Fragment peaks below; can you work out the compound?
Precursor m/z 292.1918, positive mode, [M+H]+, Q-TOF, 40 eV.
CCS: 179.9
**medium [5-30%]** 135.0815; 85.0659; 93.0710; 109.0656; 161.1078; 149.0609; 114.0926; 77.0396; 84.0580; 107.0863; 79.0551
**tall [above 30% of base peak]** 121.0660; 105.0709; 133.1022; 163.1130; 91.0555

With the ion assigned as [M+H]+, the free molecule has mass 292.1918 - 1.0073 = 291.1845.
Within 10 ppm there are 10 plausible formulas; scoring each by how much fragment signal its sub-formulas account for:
C10H25N7OS +1.4 ppm, 20%
C17H25NO3 +3.7 ppm, 98%
C15H22FN5 -4.8 ppm, 50%
C11H26N5O2P +7.3 ppm, 18%
C10H22FN7O2 +9.0 ppm, 28%
The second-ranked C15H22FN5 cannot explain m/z 121.0660, whereas C17H25NO3 assigns it as C8H9O+.
C17H25NO3 (+3.7 ppm, RDBE 6) gives the best fit to the product ions.
Peak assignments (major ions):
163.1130 C11H15O+, loss of C6H11NO2
135.0815 C9H11O+, loss of C8H15NO2
133.1022 C10H13+, loss of C7H13NO3
121.0660 C8H9O+, loss of C9H17NO2
109.0656 C7H9O+, loss of C10H17NO2
105.0709 C8H9+, loss of C9H17NO3
93.0710 C7H9+, loss of C10H17NO3
91.0555 C7H7+, loss of C10H19NO3; benzyl/tropylium
85.0659 C5H9O+, loss of C12H17NO2
Structural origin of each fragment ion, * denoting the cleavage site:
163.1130 *COc1ccc(C(C)C)c(C)c1
133.1022 *c1ccc(C(C)C)c(C)c1
121.0660 *COc1ccc(*)c(C)c1
109.0656 *Oc1ccc(*)c(C)c1
Taken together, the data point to Cc1cc(OCC(=O)NCC2CCCO2)ccc1C(C)C (C17H25NO3).
